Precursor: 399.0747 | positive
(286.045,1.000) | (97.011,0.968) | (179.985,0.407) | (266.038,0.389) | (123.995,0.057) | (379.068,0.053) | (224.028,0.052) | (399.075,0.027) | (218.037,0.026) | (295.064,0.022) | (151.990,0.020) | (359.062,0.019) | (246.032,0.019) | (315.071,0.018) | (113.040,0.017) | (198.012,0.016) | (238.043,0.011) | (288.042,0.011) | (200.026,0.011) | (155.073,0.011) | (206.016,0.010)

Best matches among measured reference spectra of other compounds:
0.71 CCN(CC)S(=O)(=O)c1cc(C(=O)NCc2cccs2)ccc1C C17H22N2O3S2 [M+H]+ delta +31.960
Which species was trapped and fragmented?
[M+H]+
Candidate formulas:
C12H15N8O4PS (-0.1 ppm), C18H17ClF2N2O2S (+1.7 ppm), C18H19FO5S2 (+4.1 ppm), C14H20Cl2N2O7 (+6.7 ppm), C10H19ClN8O3S2 (-9.0 ppm); 234 CHNOPSFCl formulas within 10 ppm
What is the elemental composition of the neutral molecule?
C18H17ClF2N2O2S
Report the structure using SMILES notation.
CC(F)(F)C1(C(=O)Nc2ccc(Cl)c(C(=O)NCc3cccs3)c2)CC1
MS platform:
Bruker timsTOF Pro 2
Energy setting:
20/40/60 eV combined
CCS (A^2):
193.0
